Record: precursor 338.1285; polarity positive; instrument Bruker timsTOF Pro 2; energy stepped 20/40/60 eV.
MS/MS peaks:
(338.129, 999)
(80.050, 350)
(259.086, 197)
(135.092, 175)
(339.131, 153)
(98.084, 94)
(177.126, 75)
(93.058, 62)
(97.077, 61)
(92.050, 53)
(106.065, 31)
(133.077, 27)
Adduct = [M+H]+
Neutral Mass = 337.1209
Precursor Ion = C14H20N5O3S+
Fragments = 259.086 C9H15N4O3S+, 135.092 C8H11N2+, 98.084 C5H10N2+, 93.058 C6H7N+, 80.050 C5H6N+
Formula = C14H19N5O3S
Rdbe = 8
Groups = tertiary amine, aniline nitrogen, sulfonamide, pyridine, piperazine
Smiles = Cc1onc(N)c1S(=O)(=O)N1CCN(Cc2ccncc2)CC1
